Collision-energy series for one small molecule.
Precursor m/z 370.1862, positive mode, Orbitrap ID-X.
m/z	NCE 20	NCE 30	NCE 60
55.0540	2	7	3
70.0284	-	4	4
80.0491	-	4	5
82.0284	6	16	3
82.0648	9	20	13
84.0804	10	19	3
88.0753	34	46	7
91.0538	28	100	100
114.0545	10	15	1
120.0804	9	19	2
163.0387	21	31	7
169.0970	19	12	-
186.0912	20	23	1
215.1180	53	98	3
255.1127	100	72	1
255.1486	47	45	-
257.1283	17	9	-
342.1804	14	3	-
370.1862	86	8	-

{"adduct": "[M+H]+", "formula": "C19H23N5O3", "smiles": "O=C1CC(Cn2cc(C(=O)N3CCOCC3)nn2)CN1Cc1ccccc1"}
